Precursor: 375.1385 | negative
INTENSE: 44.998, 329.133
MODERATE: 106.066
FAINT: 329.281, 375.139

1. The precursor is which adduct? [M+HCOO]-
2. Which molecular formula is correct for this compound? C18H22N2O2S
3. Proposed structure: Cc1ccccc1NC(=O)NCC1(c2cccs2)CCOCC1
4. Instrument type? Orbitrap ID-X
5. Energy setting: NCE 15
